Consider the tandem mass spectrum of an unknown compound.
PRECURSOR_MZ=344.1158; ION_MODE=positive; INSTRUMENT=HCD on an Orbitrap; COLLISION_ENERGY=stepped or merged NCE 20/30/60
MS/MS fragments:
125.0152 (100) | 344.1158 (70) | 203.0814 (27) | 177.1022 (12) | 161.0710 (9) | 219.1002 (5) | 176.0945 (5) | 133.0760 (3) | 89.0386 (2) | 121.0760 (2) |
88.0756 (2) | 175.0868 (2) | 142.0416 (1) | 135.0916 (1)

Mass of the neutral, [M+H]+ basis: 344.1158 - 1.0073 = 343.1085 Da
Of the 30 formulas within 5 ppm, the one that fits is C18H18ClN3O2 (-0.7 ppm, RDBE 11).
Assigned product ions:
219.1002 C11H13N3O2+, loss of C7H6Cl
203.0814 C11H11N2O2+, loss of C7H8ClN
177.1022 C10H13N2O+, loss of C8H6ClNO
161.0710 C9H9N2O+, loss of C9H10ClNO
133.0760 C8H9N2+, loss of C10H10ClNO2
125.0152 C7H6Cl+, loss of C11H13N3O2; chlorobenzyl
Cleavage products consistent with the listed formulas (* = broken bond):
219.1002 *NC(=O)Nc1ccc2c(c1)CCC(=O)N2C
203.0814 *C(=O)Nc1ccc2c(c1)CCC(=O)N2C
177.1022 *Nc1ccc2c(c1)CCC(=O)N2C
161.0710 *Nc1ccc2c(c1)CCC(=O)N2*
Candidate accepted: CN1C(=O)CCc2cc(NC(=O)NCc3ccc(Cl)cc3)ccc21, C18H18ClN3O2.
